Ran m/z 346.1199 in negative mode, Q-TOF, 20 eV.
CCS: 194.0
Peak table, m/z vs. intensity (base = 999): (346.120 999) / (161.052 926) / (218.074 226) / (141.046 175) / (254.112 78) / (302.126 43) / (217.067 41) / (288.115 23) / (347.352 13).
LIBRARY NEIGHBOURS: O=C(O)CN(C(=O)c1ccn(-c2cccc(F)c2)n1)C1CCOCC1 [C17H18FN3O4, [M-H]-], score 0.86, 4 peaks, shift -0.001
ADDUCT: [M-H]-
CANDIDATE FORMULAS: C17H18FN3O4 (-2.8 ppm), C15H23FNO5P (-7.5 ppm), C11H24F2N3O3PS (+8.0 ppm); 75 CHNOPSFCl formulas within 10 ppm
FORMULA: C17H18FN3O4
FRAGMENTS: 254.112 C15H13FN3-, 218.074 C11H9FN3O-, 161.052 C9H6FN2-, 141.046 C9H5N2-
RDBE: 10
SMILES: O=C(O)CN(C(=O)c1ccn(-c2ccccc2F)n1)C1CCOCC1
NAME: 2-{1-[1-(2-fluorophenyl)-1H-pyrazol-3-yl]-N-(oxan-4-yl)formamido}acetic acid
